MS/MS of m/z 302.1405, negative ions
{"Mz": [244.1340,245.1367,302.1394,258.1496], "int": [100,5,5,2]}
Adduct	[M-H]-
Neutral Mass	303.1471
Candidate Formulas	C17H21NO4 (+2.4 ppm), C10H18FN7O3 (+7.5 ppm), C14H25NO4S (-8.8 ppm); 23 CHNOPSFCl formulas within 10 ppm
Formula	C17H21NO4
Fragments	244.1340 C15H18NO2-
Groups	carboxylic acid, amide, benzene ring
Smiles	O=C(O)COc1ccc(C(=O)NC2CCC=CCCC2)cc1
Instrument	Bruker timsTOF Pro 2
Collision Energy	20 eV
Ccs	191.7
